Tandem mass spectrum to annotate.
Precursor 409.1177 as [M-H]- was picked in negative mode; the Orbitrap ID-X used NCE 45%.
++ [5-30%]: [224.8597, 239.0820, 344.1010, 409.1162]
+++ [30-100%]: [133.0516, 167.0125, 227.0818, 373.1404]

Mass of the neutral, [M-H]- basis: 409.1177 + 1.0073 = 410.1250 Da
Mass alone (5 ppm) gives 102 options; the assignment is C20H19ClN6O2, error -2.0 ppm, RDBE 14.
Proposed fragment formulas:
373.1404 C20H17N6O2-, loss of hydrogen chloride (ClH)
344.1010 C18H12N6O2-, loss of C2H6Cl
167.0125 C6H4ClN4-, loss of C14H14N2O2
133.0516 C6H5N4-, loss of C14H13ClN2O2
Structure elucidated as COC(=O)c1ccc2nc(C3CCN(c4ncnc5[nH]cc(Cl)c45)CC3)[nH]c2c1; its formula is C20H19ClN6O2.
